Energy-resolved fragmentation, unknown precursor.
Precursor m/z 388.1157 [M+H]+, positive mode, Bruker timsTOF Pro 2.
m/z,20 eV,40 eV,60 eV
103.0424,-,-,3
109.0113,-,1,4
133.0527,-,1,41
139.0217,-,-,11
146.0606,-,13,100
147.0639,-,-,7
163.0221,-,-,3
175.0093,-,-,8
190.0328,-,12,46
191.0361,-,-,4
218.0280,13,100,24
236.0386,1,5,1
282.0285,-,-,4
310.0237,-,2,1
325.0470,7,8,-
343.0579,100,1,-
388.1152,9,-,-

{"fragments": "343.0579 C17H15N2O2S2+; 218.0280 C11H8NO2S+; 190.0328 C10H8NOS+; 139.0217 C7H7OS+", "formula": "C19H21N3O2S2", "smiles": "COc1ccc(-c2nc(C(=O)NCC(c3ccsc3)N(C)C)cs2)cc1"}
